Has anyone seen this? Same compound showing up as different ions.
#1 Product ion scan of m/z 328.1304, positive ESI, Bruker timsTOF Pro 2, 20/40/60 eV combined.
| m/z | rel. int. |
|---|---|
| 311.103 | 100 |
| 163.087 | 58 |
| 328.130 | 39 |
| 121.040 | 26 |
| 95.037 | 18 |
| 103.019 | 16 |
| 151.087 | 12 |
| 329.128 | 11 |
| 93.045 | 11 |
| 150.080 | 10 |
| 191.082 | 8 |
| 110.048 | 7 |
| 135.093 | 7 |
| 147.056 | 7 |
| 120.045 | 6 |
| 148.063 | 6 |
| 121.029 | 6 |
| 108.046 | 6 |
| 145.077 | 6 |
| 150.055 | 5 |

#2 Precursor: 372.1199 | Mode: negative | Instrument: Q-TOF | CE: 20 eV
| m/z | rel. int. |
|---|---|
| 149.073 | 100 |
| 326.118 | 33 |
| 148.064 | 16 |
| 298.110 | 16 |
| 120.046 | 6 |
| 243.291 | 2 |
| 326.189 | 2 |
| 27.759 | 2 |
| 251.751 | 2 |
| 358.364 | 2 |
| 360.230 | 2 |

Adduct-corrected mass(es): 327.1231 from 328.1304 as [M+H]+; 327.1217 from 372.1199 as [M+HCOO]-.
Formula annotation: C17H17N3O4
Annotated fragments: from the [M+H]+ precursor, 311.103 C17H15N2O4+, 163.087 C9H11N2O+, 121.040 C6H5N2O+, 103.019 C7H3O+, 95.037 C5H5NO+
Which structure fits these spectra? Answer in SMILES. CC1CN(C(=O)COc2ccc(C(N)=O)cc2)c2cccnc2O1
